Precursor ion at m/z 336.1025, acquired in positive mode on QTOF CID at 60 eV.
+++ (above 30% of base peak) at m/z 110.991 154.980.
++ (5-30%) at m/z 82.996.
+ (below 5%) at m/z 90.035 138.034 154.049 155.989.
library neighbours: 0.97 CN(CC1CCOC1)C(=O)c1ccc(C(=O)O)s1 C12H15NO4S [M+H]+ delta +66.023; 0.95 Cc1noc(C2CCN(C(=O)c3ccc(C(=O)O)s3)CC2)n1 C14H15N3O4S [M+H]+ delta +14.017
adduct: [M+H]+
neutral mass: 335.0940
formula: C15H17N3O4S
precursor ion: C15H18N3O4S+
rdbe: 9
smiles: c1cc(C(=O)O)sc1C(=O)NC(c1nc(C2CC2)no1)C(C)C
